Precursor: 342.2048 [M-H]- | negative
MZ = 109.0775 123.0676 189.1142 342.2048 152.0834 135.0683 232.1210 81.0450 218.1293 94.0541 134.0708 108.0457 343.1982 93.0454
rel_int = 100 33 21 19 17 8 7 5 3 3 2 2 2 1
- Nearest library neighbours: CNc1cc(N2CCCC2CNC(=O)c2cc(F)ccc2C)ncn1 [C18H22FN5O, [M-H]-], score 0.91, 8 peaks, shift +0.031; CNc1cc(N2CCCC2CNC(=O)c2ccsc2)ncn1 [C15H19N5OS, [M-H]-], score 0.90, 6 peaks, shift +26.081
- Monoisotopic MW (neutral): 343.2121
- Proposed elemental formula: C17H25N7O
- Can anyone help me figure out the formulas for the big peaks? 189.1142 C10H13N4-, 152.0834 C7H10N3O-, 135.0683 C6H7N4-, 123.0676 C5H7N4-, 109.0775 C6H9N2-
- Compound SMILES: CNc1cc(N2CCCC2CNC(=O)c2cc(C(C)C)[nH]n2)ncn1
- Instrument: Bruker timsTOF Pro 2
- CE: 40 eV
- Collision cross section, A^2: 201.6
